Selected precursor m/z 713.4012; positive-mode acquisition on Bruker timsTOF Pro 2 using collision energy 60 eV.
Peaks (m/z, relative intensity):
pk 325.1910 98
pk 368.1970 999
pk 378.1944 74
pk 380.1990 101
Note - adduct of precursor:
[2M+Na]+
Formula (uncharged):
C19H27N3O3
